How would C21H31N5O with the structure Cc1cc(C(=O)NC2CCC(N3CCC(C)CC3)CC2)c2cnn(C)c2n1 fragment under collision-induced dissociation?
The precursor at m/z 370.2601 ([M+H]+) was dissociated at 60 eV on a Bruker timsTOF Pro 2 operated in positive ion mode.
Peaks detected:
over 30%: 146.0718 [C8H8N3+]	148.0876 [C8H10N3+]	191.0933 [C9H11N4O+]
5 to 30%: 79.0549 [C6H7+]	81.0704 [C6H9+]	100.1128 [C6H14N+]	105.0453	119.0611 [C7H7N2+]	174.0665 [C9H8N3O+]
up to 5%: 77.0390 [C6H5+]	92.0500 [C6H6N+]	118.0403	118.0531 [C7H6N2+]	120.0561	121.0771 [C7H9N2+]	133.0640
CCS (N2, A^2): 193.7
